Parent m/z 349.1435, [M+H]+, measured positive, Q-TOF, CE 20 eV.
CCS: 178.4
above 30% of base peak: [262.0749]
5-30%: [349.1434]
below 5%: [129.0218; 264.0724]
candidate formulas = C12H18F2N6O4 (+1.3 ppm), C17H21ClN4O2 (+2.6 ppm), C12H26FO8P (+3.7 ppm), C14H21FN2O7 (+8.5 ppm), C19H24O4S (-9.5 ppm); 82 CHNOPSFCl formulas within 10 ppm
formula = C17H21ClN4O2
precursor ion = C17H22ClN4O2+
neutral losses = C4H9NO (morpholine) to 262.0749
smiles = C1COCCN1C(=O)c1ccc(C)c(NCc2c(Cl)cnn2C)c1
